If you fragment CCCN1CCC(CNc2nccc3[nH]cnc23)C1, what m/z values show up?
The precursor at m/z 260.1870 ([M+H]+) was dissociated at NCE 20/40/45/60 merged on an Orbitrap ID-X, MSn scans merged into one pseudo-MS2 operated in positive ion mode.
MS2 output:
(41.0386,31)(C3H5+) (55.0541,109)(C4H7+) (56.0494,39)(C3H6N+) (64.0182,46) (70.0650,28)(C4H8N+) (72.0806,74)(C4H10N+) (82.0650,41)(C5H8N+) (84.0806,112)(C5H10N+) (98.0963,40)(C6H12N+) (112.0757,42) (118.0400,75)(C6H4N3+) (120.0555,94)(C6H6N3+) (124.1119,108)(C8H14N+) (126.1276,386)(C8H16N+) (135.0664,28)(C6H7N4+) (147.0664,247)(C7H7N4+) (189.1134,39)(C10H13N4+) (201.1134,160)(C11H13N4+) (260.1868,1000)(C14H22N5+)
